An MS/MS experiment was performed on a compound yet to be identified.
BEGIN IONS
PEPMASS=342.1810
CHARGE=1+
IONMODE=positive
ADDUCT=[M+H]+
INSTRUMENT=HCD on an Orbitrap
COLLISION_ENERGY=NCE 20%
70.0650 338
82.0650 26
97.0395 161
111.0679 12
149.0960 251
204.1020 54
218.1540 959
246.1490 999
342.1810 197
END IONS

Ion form [M+H]+; neutral M computed as 342.1810 - 1.0073 = 341.1737.
How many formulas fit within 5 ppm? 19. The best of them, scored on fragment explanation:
C9H21F2N9O3 +0.5 ppm, 100%
C19H23N3O3 -0.6 ppm, 100%
C14H24ClN7O +1.9 ppm, 100%
Equal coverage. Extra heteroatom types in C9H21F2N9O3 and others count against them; C19H23N3O3 stands (-0.6 ppm, RDBE 10).
Diagnostic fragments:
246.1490 C15H20NO2+, loss of C4H4N2O
218.1540 C14H20NO+, loss of C5H4N2O2
149.0960 C10H13O+, loss of C9H11N3O2
97.0395 C4H5N2O+, loss of C15H19NO2
70.0650 C4H8N+, loss of C15H16N2O3; pyrrolinium (proline/pyrrolidine immonium)
All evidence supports C19H23N3O3 with the connectivity c1cc(C(C)C)ccc1OCC(=O)N1CCC(Oc2ncccn2)C1.
